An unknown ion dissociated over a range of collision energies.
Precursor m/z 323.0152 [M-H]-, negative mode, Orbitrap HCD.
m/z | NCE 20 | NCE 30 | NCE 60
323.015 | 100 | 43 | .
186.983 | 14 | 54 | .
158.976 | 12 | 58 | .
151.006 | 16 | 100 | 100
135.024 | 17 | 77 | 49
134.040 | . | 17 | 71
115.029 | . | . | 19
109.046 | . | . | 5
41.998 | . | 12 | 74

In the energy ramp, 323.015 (C15H10Cl2FN2O-) starts as the base peak and 151.006 (C7H4ClN2-) ends as it.
1. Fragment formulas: 151.006 C7H4ClN2-, 134.040 C8H5FN-, 115.029 C7H3N2-, 41.998 CNO-
2. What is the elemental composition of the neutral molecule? C15H11Cl2FN2O
3. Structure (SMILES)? O=C(Cc1ccc(F)cc1)NN=Cc1ccc(Cl)cc1Cl
